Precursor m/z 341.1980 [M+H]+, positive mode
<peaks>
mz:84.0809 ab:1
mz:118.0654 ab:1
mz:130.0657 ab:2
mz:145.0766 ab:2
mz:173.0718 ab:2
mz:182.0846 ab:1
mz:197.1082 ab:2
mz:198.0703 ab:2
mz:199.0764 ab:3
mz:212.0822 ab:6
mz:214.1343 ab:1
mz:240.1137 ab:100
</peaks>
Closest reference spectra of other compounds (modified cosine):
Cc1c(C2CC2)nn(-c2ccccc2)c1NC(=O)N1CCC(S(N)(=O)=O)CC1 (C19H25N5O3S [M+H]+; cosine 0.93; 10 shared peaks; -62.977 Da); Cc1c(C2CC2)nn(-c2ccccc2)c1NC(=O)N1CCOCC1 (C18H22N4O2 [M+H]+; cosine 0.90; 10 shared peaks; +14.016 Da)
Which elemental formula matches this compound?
C19H24N4O2
Precursor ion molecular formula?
C19H25N4O2+
What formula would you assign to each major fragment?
240.1137 C14H14N3O+; 212.0822 C12H10N3O+
Sum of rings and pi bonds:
10
Which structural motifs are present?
alcohol; urea; benzene ring; piperidine; pyrazole
Molecule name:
N-(3-cyclopropyl-4-methyl-1-phenyl-1H-pyrazol-5-yl)-3-hydroxypiperidine-1-carboxamide
Output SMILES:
Cc1c(C2CC2)nn(-c2ccccc2)c1NC(=O)N1CCCC(O)C1
Instrument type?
Bruker timsTOF Pro 2
Which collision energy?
40 eV
CCS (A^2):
183.6
